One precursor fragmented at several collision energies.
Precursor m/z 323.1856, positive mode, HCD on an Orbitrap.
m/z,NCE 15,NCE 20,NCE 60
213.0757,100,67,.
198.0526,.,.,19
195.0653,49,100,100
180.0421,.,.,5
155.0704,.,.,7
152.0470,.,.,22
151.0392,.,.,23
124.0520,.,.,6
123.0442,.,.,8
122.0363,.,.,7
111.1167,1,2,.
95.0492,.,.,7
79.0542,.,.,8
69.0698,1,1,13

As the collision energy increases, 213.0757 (C10H13O5+) gives way to 195.0653 (C10H11O4+) as the dominant ion.
1. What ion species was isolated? [M+H]+
2. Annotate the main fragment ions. 213.0757 C10H13O5+, 198.0526 C9H10O5+, 195.0653 C10H11O4+, 152.0470 C8H8O3+, 151.0392 C8H7O3+, 69.0698 C5H9+
3. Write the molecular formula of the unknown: C18H26O5
4. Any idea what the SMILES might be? COc1cc(OC)c(C(=O)OC2CC(C)CC(C)C2)cc1OC
